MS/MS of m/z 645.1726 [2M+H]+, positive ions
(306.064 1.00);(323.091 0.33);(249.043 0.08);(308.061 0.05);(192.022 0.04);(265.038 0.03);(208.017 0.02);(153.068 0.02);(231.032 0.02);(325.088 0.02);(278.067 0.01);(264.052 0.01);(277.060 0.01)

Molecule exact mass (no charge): 322.0833. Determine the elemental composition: C14H15ClN4O3. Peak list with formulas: 323.091 C14H16ClN4O3+; 306.064 C14H13ClN3O3+; 249.043 C12H10ClN2O2+. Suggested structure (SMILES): Cn1c(CNc2cc(Cl)ccc2C(N)=O)cc(=O)n(C)c1=O. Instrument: Bruker timsTOF Pro 2. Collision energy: 40 eV. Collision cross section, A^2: 225.9.
